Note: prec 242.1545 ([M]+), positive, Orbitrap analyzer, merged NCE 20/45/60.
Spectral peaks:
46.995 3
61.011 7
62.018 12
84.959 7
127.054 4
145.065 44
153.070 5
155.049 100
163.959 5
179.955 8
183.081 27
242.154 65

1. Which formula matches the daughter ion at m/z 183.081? C13H11O+
2. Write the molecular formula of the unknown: C16H20NO+
3. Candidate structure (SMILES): c1cc2ccccc2cc1C(=O)CC[N+](C)(C)C
4. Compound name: beta-NETA
